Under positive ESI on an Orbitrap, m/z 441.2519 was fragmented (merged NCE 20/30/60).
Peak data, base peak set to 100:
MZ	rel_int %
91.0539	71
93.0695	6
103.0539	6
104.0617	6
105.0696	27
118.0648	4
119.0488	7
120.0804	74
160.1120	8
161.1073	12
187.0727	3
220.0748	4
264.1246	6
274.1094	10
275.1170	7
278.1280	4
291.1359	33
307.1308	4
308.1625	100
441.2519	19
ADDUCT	[M+H]+
FORMULA	C25H28N8
SMILES	NCc1cccc(CNc2ncnc3c(N4CCN(Cc5ccccc5)CC4)ncnc23)c1
